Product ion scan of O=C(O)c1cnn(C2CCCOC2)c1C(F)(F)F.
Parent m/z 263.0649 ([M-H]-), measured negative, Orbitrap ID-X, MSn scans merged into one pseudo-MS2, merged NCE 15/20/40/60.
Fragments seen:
Ion m/z   Rel. Int. assignment
=============================
219.074   100.0     C9H10F3N2O-
68.996    58.7      CF3-
64.006    38.5      C3N2-
149.072   35.8      C8H9N2O-
106.003   16.1
65.014    14.5      C3HN2-
199.069   9.5       C9H9F2N2O-
92.995    5.0
263.064   2.6       C10H10F3N2O3-
